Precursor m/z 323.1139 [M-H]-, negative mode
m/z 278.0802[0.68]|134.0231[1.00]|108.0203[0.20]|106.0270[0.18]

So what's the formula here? C17H16N4O3. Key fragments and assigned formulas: 134.0231 C7H4NO2-. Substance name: N-[4-(2-hydroxyethoxy)phenyl]-4-(4H-1,2,4-triazol-4-yl)benzamide. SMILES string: O=C(Nc1ccc(OCCO)cc1)c1ccc(-n2cnnc2)cc1. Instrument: Bruker timsTOF Pro 2. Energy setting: 40 eV. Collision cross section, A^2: 210.6.
